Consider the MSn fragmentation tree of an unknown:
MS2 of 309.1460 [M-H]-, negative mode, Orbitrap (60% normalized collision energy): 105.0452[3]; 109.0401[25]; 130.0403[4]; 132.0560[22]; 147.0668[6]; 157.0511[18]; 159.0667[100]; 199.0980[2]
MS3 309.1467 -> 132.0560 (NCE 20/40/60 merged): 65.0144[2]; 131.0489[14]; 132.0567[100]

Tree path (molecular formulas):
C16H17N6O- -(C9H11N3O)-> C7H6N3-
FORMULA	C16H18N6O
SMILES	Cc1ccc(=O)n(CC2CN(c3ncnc4cc(C)[nH]c34)C2)n1
NAME	6-methyl-2-[(1-{6-methyl-5H-pyrrolo[3,2-d]pyrimidin-4-yl}azetidin-3-yl)methyl]-2,3-dihydropyridazin-3-one
